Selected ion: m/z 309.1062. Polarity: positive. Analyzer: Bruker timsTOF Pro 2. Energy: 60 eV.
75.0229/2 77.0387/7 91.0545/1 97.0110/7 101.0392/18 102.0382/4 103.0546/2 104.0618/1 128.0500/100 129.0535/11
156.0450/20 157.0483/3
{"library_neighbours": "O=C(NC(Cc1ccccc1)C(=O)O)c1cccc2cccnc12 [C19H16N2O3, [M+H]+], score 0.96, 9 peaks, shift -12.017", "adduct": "[M+H]+", "candidate_formulas": "C18H16N2OS (+1.9 ppm), C7H19ClF2N6OS (-2.7 ppm), C10H20F3O5P (-3.6 ppm), C10H14F6N2O2 (+9.7 ppm); 55 CHNOPSFCl formulas within 10 ppm", "formula": "C18H16N2OS", "fragments": "156.0450 C10H6NO+; 128.0500 C9H6N+; 97.0110 C5H5S+; 77.0387 C6H5+", "rdbe": "12", "smiles": "O=C(c1cccc2cccnc12)N1CCCC1c1cccs1"}
